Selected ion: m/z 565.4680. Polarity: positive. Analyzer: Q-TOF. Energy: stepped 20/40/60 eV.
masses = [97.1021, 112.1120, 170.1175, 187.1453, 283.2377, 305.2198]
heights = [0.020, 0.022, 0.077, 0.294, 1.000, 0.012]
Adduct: [2M+H]+. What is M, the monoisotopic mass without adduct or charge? 282.2307. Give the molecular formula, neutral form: C16H30N2O2. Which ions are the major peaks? 283.2377 C16H31N2O2+, 187.1453 C9H19N2O2+, 170.1175 C9H16NO2+. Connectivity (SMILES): CC(N)C1CCCN(C(=O)COC2CCCCC2C)C1.
